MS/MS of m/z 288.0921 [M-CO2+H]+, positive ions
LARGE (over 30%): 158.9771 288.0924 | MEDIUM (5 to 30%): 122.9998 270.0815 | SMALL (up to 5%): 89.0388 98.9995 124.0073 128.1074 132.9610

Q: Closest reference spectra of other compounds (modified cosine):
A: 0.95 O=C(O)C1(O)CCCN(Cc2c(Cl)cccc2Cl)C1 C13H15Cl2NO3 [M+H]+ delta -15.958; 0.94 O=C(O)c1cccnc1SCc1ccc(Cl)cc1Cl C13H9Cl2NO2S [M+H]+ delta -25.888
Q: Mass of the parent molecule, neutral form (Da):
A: 331.0742
Q: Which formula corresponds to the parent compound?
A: C15H19Cl2NO3
Q: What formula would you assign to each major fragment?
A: 270.0815 C14H18Cl2N+; 158.9771 C7H5Cl2+; 124.0073 C7H5Cl+; 122.9998 C7H4Cl+
Q: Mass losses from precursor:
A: H2O (water) to 270.0815
Q: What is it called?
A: 2-(2,3-dichlorophenyl)-2-(4-ethyl-4-hydroxypiperidin-1-yl)acetic acid
Q: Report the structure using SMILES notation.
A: CCC1(O)CCN(C(C(=O)O)c2cccc(Cl)c2Cl)CC1
Q: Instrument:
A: Bruker timsTOF Pro 2
Q: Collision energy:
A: stepped 20/40/60 eV
Q: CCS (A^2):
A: 162.1
